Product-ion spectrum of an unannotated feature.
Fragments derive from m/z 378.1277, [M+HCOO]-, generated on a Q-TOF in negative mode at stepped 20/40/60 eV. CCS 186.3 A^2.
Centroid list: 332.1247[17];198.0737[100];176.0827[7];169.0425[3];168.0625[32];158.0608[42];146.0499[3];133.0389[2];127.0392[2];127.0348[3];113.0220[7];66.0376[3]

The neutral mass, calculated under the [M+HCOO]- assumption, is 378.1277 - 44.9982 = 333.1295 Da.
Q: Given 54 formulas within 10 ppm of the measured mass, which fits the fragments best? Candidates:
C10H17F2N9S -0.2 ppm, 100%
C20H19N3S -1.4 ppm, 100%
C14H18F3N3O3 -1.6 ppm, 100%
C17H17F2N3O2 +1.8 ppm, 100%
The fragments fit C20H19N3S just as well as C17H17F2N3O2, but the true formula is C17H17F2N3O2 (+1.8 ppm, RDBE 10).
Identify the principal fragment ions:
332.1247 C17H16F2N3O2-, loss of formic acid from the adduct (CH2O2)
198.0737 C10H10F2NO-, loss of C8H8N2O3
176.0827 C9H10N3O-, loss of C9H8F2O3
168.0625 C9H8F2N-, loss of C9H10N2O4
158.0608 C10H8NO-, loss of C8H10F2N2O3
113.0220 C6H3F2-, loss of C12H15N3O4
Interpreted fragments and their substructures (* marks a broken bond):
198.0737 *N1CCOC(c2ccc(F)c(F)c2)C1
113.0220 *c1ccc(F)c(F)c1
So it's O=C(NCc1cccnc1)N1CCOC(c2ccc(F)c(F)c2)C1, which fits C17H17F2N3O2.
Stereochemistry: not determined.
